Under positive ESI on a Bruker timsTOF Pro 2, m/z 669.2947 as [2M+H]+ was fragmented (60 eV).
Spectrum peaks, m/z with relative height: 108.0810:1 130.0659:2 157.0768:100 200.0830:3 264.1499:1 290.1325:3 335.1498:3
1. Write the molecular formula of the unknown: C19H18N4O2
2. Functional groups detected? amide; benzene ring; pyrazole
3. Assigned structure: Cc1cccc(NC(=O)C(=O)NCc2cccc(-n3cccn3)c2)c1
